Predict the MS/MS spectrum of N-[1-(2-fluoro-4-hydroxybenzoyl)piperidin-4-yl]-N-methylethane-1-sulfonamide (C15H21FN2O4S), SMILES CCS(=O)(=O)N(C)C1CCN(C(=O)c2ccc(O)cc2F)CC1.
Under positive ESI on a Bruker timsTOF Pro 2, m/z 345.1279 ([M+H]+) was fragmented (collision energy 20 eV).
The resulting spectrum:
strong (>30%): 84.081 139.020 207.117 222.093 345.129
weak (<5%): 209.112
CCS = 176.3
